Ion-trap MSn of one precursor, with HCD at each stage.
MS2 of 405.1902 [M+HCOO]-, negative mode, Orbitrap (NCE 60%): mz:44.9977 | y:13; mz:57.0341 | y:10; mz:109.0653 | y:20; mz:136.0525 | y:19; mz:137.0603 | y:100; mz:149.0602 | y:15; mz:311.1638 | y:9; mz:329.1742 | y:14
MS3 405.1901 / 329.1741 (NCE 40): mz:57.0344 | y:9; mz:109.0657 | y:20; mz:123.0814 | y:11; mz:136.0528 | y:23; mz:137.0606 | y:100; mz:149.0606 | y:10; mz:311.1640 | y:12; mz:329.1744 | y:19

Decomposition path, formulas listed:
C22H29O7-, minus C2H4O3 gives C20H25O4-
Q: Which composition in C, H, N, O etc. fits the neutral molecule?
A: C21H28O5
Q: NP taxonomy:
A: Terpenoids / Steroids / Pregnane steroids
Q: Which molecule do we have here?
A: cortisone
Q: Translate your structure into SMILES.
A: CC12CCC(=O)C=C1CCC1C2C(=O)CC2(C)C1CCC2(O)C(=O)CO
Q: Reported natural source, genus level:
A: Homo
